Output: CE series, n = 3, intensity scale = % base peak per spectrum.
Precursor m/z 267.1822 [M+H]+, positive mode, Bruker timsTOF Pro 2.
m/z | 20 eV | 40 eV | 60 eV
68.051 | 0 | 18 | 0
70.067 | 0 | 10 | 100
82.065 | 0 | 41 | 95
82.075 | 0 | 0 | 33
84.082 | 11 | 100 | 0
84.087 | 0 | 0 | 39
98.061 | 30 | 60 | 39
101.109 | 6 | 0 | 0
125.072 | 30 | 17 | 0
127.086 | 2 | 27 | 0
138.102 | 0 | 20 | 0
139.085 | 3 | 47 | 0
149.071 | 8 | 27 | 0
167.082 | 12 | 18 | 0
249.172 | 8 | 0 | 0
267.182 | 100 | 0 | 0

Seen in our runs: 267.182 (C13H23N4O2+) tops the low-energy scan, 70.067 (C4H8N+) tops the high-energy scan.
1. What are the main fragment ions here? 167.082 C8H11N2O2+; 149.071 C8H9N2O+; 138.102 C7H12N3+; 127.086 C6H11N2O+; 125.072 C6H9N2O+; 98.061 C5H8NO+; 84.082 C5H10N+; 82.065 C5H8N+
2. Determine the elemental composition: C13H22N4O2
3. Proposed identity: 1-(3-aminopiperidin-1-yl)-2-[(1,3,5-trimethyl-1H-pyrazol-4-yl)oxy]ethan-1-one
4. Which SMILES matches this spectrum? Cc1nn(C)c(C)c1OCC(=O)N1CCCC(N)C1
